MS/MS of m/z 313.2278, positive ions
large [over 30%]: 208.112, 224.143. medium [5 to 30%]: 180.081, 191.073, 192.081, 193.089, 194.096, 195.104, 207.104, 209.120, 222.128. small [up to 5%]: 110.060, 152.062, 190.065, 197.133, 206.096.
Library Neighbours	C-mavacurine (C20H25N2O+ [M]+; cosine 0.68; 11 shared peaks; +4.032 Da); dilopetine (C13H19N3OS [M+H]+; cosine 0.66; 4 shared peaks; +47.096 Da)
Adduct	[M+H]+
Formula	C20H28N2O
Precursor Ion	C20H29N2O+
Fragments	224.143 C16H18N+, 208.112 C15H14N+, 180.081 C13H10N+
Smiles	CCc1cccc(CC)c1C(OCCN(C)C)c1ccncc1
Instrument	Orbitrap ID-X, MSn scans merged into one pseudo-MS2
Collision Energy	stepped or merged NCE 20/30/40/60
